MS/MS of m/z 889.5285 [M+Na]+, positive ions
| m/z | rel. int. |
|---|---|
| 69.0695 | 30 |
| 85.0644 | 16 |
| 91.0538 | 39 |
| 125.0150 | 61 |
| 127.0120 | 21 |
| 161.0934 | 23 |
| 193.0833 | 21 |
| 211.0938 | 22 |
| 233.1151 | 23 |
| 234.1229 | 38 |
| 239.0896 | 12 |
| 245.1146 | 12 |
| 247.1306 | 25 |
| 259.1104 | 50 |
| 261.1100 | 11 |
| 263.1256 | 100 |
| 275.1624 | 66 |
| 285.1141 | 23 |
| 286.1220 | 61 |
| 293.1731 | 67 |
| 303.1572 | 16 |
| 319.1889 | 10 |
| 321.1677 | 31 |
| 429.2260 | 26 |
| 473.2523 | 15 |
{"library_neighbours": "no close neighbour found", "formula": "C47H78O14", "fragments": "293.1731 C15H26NaO4+; 275.1624 C15H24NaO3+; 263.1256 C13H20NaO4+; 234.1229 C12H19NaO3+; 91.0538 C7H7+", "class": "Lipids and lipid-like molecules > Fatty Acyls > Fatty acids and conjugates", "np_class": "Polyketides; Polyethers", "name": "Dianemycin", "smiles": "COC1CCC(OC2CC(C3(C)CCC4(CC(O)C(C)C(C(C)C=C(C)C(=O)C(C)CC(C)C(=O)O)O4)O3)OC3(OC(C4OC(O)(CO)C(C)CC4C)CC3C)C2C)OC1C", "main_genus": "Streptomyces", "instrument": "Orbitrap ID-X", "collision_energy": "60% (normalized)"}
